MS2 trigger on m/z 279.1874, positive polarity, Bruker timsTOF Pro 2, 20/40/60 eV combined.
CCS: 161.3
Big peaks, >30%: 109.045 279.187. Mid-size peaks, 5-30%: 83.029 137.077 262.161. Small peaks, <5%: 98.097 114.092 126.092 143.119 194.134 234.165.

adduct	[M+H]+
formula	C16H23FN2O
smiles	CC(CN1CC(C(N)=O)CCC1C)c1ccc(F)cc1
